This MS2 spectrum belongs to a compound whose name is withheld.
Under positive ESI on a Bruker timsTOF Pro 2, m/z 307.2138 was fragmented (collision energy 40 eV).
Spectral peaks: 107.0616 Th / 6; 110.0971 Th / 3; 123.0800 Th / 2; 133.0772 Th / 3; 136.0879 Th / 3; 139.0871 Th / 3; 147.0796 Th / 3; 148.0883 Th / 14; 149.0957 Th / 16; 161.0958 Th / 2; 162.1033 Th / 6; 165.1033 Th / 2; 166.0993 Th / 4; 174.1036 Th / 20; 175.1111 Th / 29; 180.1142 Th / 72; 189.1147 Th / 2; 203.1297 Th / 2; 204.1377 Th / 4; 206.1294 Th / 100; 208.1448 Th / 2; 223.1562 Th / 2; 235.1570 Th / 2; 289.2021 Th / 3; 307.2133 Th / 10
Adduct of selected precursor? [M+H]+. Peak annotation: 206.1294 C11H16N3O+, 180.1142 C9H14N3O+, 174.1036 C10H12N3+. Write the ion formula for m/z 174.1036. C10H12N3+. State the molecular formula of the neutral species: C16H26N4O2. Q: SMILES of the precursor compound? COCc1nc(C)cc(N2CCN(CC(O)C3CC3)CC2)n1. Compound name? 1-cyclopropyl-2-{4-[2-(methoxymethyl)-6-methylpyrimidin-4-yl]piperazin-1-yl}ethan-1-ol.
